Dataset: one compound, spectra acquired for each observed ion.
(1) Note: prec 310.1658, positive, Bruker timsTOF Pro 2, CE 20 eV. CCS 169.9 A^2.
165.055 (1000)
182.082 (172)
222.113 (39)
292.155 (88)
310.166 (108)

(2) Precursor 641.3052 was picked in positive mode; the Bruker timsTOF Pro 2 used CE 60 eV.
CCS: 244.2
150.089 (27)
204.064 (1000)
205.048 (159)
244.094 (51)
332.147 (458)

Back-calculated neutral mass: 309.1585 from 310.1658 as [M+H]+, 309.1580 from 641.3052 as [2M+Na]+.
Elemental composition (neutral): C16H23NO5
Give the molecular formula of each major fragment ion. from the [2M+Na]+ precursor, 332.147 C16H23NNaO5+; 244.094 C12H15NNaO3+; 204.064 C9H11NNaO3+
Elucidated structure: COc1cccc(C(=O)NC(C)(C)C(C)(C)C(=O)O)c1OC
